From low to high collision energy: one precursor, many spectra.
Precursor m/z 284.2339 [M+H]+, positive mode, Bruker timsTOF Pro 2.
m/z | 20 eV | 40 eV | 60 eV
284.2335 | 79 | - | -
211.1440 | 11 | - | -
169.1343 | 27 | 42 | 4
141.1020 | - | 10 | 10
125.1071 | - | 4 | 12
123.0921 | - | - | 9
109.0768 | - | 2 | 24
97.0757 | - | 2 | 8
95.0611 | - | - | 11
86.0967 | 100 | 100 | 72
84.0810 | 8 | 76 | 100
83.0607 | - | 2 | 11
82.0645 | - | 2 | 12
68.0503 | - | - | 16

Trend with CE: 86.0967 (C5H12N+) dominant early, 84.0810 (C5H10N+) dominant late.
- What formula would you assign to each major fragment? 211.1440 C11H19N2O2+; 169.1343 C9H17N2O+; 125.1071 C7H13N2+; 109.0768 C6H9N2+; 95.0611 C5H7N2+; 86.0967 C5H12N+; 84.0810 C5H10N+; 83.0607 C4H7N2+
- What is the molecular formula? C15H29N3O2
- Give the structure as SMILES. COCCN1C(C)CN(C(=O)CN(C)C2CC2)CC1C
